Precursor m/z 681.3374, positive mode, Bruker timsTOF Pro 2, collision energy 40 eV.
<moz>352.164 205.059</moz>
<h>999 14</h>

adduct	[2M+Na]+
formula	C18H23N3O3
name	N-(1-hydroxy-3-phenylpropan-2-yl)-N,3-dimethyl-5H,6H,7H-pyrazolo[3,2-b][1,3]oxazine-2-carboxamide
smiles	Cc1c(C(=O)N(C)C(CO)Cc2ccccc2)nn2c1OCCC2
